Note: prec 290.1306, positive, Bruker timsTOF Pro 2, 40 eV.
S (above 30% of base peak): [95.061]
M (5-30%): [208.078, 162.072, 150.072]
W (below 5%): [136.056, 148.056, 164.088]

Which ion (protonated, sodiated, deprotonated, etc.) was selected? [M+H]+. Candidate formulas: C7H18ClF2N7O (+1.3 ppm), C15H16FN3O2 (+2.3 ppm), C7H21ClFN7S (-6.4 ppm), C10H22F2NO4P (-7.4 ppm); 25 CHNOPSFCl formulas within 10 ppm. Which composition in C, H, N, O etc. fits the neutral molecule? C15H16FN3O2. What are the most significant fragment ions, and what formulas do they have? 208.078 C11H11FNO2+, 162.072 C10H9FN+, 150.072 C9H9FN+. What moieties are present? carboxylic acid, aniline nitrogen, benzene ring, imidazole, aryl fluoride. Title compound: 6-fluoro-1-[(1-methyl-1H-imidazol-2-yl)methyl]-1,2,3,4-tetrahydroquinoline-3-carboxylic acid. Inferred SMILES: Cn1ccnc1CN1CC(C(=O)O)Cc2cc(F)ccc21.
